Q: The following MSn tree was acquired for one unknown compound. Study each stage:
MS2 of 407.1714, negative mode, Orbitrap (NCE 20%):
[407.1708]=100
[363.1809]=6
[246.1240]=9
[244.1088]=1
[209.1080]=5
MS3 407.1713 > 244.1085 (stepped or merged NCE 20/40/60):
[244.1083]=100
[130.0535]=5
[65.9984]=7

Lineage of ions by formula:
C22H23N4O4- -(C9H9NO2)-> C13H14N3O2-
ADDUCT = [M-H]-
FORMULA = C22H24N4O4
SMILES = Cc1cc(C(C)Nc2ccccc2C(=O)O)c2nc(N3CCOCC3)cc(=O)n2c1
